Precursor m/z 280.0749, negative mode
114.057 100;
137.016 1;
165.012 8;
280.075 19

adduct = [M-H]-
neutral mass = 281.0819
formula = C14H16ClNO3
fragments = 165.012 C9H6ClO-; 114.057 C5H8NO2-
rdbe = 7
smiles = O=C(O)C1CCCN1C(=O)CCc1ccc(Cl)cc1
instrument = Bruker timsTOF Pro 2
collision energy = 20/40/60 eV combined
ccs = 166.7
